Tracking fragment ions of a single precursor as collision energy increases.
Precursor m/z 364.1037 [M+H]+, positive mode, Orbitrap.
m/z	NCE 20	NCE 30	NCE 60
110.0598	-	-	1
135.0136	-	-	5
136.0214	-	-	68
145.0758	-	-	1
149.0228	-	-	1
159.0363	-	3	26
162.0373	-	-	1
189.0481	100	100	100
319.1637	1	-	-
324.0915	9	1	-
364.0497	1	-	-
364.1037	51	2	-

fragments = 189.0481 C10H9N2S+; 159.0363 C6H5F2N2O+
formula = C16H15F2N5OS
smiles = Cn1ncc(C(=O)NCCc2nc(-c3ccccn3)cs2)c1C(F)F
